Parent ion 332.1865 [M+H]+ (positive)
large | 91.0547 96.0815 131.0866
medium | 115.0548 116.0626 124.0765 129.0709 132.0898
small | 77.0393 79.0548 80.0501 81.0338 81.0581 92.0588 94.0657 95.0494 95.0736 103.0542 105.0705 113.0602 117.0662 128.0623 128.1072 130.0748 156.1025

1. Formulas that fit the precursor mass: C14H28F3NO2S (-0.2 ppm), C19H25NO4 (+2.6 ppm), C17H30FNS2 (-3.5 ppm), C9H23F2N7O4 (+3.8 ppm); 27 CHNOPSFCl formulas within 10 ppm
2. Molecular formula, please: C19H25NO4
3. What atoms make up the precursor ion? C19H26NO4+
4. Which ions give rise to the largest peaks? 131.0866 C10H11+; 96.0815 C6H10N+; 91.0547 C7H7+
5. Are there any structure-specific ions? 91.0547 = benzyl/tropylium
6. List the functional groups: carboxylic acid; amide; methoxy; benzene ring; piperidine
7. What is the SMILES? C1CCC(COC)(C(=O)O)CN1C(=O)Cc1ccc2c(c1)CCC2
8. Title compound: 1-[2-(2,3-dihydro-1H-inden-5-yl)acetyl]-3-(methoxymethyl)piperidine-3-carboxylic acid
9. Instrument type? Bruker timsTOF Pro 2
10. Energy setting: 60 eV
11. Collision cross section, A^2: 181.6
